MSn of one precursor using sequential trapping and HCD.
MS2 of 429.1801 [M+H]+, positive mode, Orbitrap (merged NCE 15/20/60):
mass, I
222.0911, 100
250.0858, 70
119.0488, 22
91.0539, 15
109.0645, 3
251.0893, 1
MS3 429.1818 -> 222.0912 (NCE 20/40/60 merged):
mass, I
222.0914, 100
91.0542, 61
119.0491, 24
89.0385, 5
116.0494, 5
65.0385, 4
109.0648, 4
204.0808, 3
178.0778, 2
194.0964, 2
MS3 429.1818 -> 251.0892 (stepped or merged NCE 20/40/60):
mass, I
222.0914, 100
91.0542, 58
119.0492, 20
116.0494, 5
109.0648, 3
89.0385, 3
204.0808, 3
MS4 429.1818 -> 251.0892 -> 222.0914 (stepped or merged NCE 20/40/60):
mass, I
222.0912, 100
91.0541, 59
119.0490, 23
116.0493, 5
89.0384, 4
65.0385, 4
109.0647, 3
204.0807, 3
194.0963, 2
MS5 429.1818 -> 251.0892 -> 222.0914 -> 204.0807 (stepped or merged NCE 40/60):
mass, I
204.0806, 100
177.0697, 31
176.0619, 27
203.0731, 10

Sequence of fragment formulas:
C26H25N2O4+ -(C11H13NO3)-> C15H12NO+
Question: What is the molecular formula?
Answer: C26H24N2O4
Question: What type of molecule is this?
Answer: Organic acids and derivatives > Carboxylic acids and derivatives
Question: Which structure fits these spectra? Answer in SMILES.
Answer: COC(=O)C(Cc1ccccc1)NC(=O)C(c1ccccc1)N1Cc2ccccc2C1=O
